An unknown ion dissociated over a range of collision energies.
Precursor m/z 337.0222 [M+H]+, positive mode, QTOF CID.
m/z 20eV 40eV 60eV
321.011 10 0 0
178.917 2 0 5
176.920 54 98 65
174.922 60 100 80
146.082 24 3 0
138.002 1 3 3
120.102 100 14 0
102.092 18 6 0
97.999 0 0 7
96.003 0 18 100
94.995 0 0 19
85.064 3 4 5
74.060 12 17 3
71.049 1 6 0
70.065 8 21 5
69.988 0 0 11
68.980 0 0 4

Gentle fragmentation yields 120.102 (C5H14NO2+) as the main ion, while stronger fragmentation makes 96.003 (C5H4S+) the main ion.
formula: C11H17BrN2O3S
smiles: COCCC(CO)NC(=O)NCc1ccc(Br)s1
